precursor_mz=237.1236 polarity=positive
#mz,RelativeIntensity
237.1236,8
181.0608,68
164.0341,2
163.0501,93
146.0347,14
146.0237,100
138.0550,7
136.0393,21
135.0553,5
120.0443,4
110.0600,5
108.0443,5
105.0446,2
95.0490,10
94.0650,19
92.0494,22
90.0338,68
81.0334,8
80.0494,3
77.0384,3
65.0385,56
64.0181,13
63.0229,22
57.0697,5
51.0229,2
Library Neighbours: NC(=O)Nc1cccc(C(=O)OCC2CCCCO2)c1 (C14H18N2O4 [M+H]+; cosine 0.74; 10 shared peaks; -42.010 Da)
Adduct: [M+H]+
Candidate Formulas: C12H16N2O3 (+1.0 ppm), C10H18F2N2S (+1.9 ppm), C9H17FN2O4 (-3.9 ppm), C7H17ClN6O (+4.6 ppm)
Formula: C12H16N2O3
Neutral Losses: C4H8 (butene) to 181.0608
Rdbe: 6
Smiles: CC(C)(C)NC(=O)Nc1cccc(C(=O)O)c1
Name: 3-[(tert-butylcarbamoyl)amino]benzoic acid
Instrument: Orbitrap ID-X, MSn scans merged into one pseudo-MS2
Collision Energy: NCE 20/30/40/60 merged
